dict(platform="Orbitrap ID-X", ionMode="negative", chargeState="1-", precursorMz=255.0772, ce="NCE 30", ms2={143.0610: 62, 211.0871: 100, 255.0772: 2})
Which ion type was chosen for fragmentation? [M-H]-. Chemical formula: C14H12N2O3. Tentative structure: O=C(O)C1CC1C(=O)Nc1ccc2ncccc2c1.
